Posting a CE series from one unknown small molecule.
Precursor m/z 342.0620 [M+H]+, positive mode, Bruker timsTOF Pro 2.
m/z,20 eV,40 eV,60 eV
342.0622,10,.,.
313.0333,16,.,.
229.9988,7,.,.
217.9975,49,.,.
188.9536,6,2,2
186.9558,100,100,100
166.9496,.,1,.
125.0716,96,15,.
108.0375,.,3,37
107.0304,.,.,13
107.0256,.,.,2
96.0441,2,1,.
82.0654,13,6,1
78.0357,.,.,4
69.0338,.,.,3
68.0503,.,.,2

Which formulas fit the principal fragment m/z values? 313.0333 C13H15BrFN2O+; 217.9975 C8H10BrFN+; 186.9558 C7H5BrF+; 125.0716 C6H9N2O+; 108.0375 C7H5F+; 107.0304 C7H4F+; 82.0654 C5H8N+
What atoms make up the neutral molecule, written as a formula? C14H17BrFN3O
Best-matching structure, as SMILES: CN(Cc1ccc(F)cc1Br)C(=O)NC1C2CNCC21
